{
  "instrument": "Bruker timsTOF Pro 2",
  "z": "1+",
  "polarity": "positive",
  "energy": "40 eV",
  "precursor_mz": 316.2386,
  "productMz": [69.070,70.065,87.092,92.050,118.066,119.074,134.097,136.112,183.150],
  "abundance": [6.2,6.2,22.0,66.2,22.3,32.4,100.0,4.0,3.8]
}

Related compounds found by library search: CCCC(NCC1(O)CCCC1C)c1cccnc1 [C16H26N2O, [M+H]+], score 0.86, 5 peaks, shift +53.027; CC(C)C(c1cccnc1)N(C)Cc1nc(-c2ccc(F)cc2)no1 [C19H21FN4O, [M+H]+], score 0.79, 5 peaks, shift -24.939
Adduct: [M+H]+
Possible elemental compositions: C19H29N3O (+0.8 ppm), C16H30FN3O2 (-2.8 ppm), C16H33N3OS (-9.9 ppm); 8 CHNOPSFCl formulas within 10 ppm
Give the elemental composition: C19H29N3O
Which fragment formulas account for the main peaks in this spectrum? 134.097 C9H12N+; 119.074 C8H9N+; 118.066 C8H8N+; 92.050 C6H6N+; 87.092 C4H11N2+
Notable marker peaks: 70.065 = pyrrolinium (proline/pyrrolidine immonium)
Suggested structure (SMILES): CCCC(NC1CCN(C(=O)C2CCCC2)C1)c1cccnc1
